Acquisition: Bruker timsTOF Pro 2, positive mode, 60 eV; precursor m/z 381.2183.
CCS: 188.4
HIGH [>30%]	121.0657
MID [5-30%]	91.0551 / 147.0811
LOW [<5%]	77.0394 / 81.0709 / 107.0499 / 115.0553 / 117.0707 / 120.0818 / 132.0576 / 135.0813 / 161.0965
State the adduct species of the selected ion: [M+H]+
Molecular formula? C23H28N2O3
Output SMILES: COc1ccc(C2CCCCCN2C(=O)CNC(=O)Cc2ccccc2)cc1
